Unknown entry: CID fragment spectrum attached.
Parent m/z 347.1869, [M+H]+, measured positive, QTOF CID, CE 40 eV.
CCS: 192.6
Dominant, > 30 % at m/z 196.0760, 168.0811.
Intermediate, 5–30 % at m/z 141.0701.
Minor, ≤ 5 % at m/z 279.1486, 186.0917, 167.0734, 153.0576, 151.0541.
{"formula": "C21H22N4O", "smiles": "Cc1nc(-c2ccccc2)ccc1C(=O)N1CCCC(n2ccnc2)C1"}
